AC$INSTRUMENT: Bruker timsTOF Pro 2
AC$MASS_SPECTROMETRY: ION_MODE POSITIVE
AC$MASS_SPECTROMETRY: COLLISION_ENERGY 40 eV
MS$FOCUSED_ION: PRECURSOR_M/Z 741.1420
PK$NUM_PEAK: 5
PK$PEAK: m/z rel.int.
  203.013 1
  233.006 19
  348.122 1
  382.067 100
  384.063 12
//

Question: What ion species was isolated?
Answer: [2M+Na]+
Question: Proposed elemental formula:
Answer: C17H17N3O2S2
Question: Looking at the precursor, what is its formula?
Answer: C34H34N6NaO4S4+
Question: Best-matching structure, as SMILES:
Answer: c1cccc(C(Sc2nnc(-c3cccs3)n2CC)C(=O)OC)c1
